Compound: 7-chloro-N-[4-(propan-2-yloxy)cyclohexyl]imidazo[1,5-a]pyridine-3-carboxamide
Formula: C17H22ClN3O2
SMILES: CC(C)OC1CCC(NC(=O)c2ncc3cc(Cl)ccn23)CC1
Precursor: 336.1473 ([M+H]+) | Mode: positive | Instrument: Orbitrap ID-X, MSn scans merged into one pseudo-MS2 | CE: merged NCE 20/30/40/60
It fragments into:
• 48.9839	3
• 53.0385	2 C4H5+
• 72.9838	5
• 79.0416	5 C5H5N+
• 79.0541	12 C6H7+
• 81.0697	36 C6H9+
• 96.9839	3
• 114.0104	7
• 116.0368	25 C7H4N2+
• 123.9947	48
• 130.0053	5
• 142.0054	48
• 151.0057	7 C7H4ClN2+
• 169.0163	12
• 179.0007	12 C8H4ClN2O+
• 196.0271	37 C8H7ClN3O+
• 197.0112	100
• 276.0897	48 C14H15ClN3O+
• 336.1470	4 C17H23ClN3O2+
